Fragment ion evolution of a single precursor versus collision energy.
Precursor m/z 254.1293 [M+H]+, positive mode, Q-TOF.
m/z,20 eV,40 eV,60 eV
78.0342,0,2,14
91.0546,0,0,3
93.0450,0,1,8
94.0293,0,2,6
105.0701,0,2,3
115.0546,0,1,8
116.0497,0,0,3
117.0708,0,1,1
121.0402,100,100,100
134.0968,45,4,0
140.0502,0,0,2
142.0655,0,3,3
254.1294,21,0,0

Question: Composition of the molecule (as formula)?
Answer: C15H15N3O
Question: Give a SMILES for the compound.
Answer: O=C(Nc1cccnc1)N1CCc2ccccc2C1
